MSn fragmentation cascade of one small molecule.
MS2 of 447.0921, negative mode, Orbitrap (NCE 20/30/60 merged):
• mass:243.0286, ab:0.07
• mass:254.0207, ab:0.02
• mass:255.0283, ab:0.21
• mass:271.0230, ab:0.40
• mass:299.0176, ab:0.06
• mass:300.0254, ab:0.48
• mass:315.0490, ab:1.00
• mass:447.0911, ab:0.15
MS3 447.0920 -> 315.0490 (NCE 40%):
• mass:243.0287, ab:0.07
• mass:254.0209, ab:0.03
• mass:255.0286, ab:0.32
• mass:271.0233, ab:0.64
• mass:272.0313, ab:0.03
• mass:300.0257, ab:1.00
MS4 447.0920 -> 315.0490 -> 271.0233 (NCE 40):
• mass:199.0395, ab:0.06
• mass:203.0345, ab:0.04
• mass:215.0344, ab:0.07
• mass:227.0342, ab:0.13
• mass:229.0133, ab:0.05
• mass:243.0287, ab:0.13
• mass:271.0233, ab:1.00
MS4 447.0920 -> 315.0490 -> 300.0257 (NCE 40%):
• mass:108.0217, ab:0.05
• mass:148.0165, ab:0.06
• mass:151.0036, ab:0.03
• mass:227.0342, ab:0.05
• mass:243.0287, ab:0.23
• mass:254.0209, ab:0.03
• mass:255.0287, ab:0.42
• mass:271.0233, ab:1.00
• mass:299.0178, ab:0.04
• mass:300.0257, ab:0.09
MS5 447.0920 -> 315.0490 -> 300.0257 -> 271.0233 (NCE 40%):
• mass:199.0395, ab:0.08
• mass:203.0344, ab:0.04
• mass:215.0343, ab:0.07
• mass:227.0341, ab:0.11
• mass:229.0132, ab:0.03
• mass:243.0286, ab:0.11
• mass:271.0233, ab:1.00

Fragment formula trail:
C21H19O11- -(C5H8O4)-> C16H11O7- -(C2H4O)-> C14H7O6-
C21H19O11- -(C5H8O4)-> C16H11O7- -(CH3)-> C15H8O7- -(CHO)-> C14H7O6-
1. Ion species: [M-H]-
2. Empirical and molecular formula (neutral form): C21H20O11
3. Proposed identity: Quercetin 3-methyl ether 3'-xyloside
4. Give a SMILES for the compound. COc1c(-c2ccc(O)c(OC3OCC(O)C(O)C3O)c2)oc2cc(O)cc(O)c2c1=O
